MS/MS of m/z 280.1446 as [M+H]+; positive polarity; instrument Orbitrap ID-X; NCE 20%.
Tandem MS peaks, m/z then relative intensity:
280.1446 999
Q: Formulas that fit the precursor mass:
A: C17H17N3O (+0.6 ppm), C9H21N5O3S (+2.9 ppm), C14H18FN3O2 (-3.5 ppm); 6 CHNOPSFCl formulas within 5 ppm
Q: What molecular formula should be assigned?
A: C17H17N3O
